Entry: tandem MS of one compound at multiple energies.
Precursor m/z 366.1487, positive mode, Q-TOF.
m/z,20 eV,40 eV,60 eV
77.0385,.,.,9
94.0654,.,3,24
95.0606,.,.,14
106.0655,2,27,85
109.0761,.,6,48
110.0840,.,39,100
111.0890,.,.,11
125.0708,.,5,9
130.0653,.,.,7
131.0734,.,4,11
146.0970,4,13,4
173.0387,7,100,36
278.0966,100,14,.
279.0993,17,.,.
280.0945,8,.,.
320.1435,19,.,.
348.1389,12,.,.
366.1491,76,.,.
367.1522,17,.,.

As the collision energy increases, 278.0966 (C13H16N3O2S+) gives way to 110.0840 (C6H10N2+) as the dominant ion.
Adduct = [M+H]+
Formula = C17H23N3O4S
Smiles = CCC(Cc1ccc(NS(=O)(=O)c2c(C)nn(C)c2C)cc1)C(=O)O
Name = 2-{[4-(1,3,5-trimethyl-1H-pyrazole-4-sulfonamido)phenyl]methyl}butanoic acid
